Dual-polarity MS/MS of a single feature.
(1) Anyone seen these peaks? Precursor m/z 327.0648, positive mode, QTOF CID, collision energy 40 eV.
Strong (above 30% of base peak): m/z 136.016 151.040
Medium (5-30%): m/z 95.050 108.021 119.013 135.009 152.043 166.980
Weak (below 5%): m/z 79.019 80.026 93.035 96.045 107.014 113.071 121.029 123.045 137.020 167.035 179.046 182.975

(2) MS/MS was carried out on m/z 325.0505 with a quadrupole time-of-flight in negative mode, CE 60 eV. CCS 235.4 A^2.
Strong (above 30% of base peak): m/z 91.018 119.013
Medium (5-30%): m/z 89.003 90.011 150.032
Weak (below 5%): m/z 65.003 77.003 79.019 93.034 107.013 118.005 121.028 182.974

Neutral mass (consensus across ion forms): 326.0575 from 327.0648 as [M+H]+, 326.0578 from 325.0505 as [M-H]-
{"formula": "C13H14N2O6S", "fragments": "from the [M-H]- precursor, 150.032 C8H6O3-; 119.013 C7H3O2-; 91.018 C6H3O-; 90.011 C6H2O-; 89.003 C6HO-", "name": "methyl 5-[(3,5-dimethyl-1,2-oxazol-4-yl)sulfamoyl]-2-hydroxybenzoate", "smiles": "COC(=O)c1cc(S(=O)(=O)Nc2c(C)noc2C)ccc1O"}
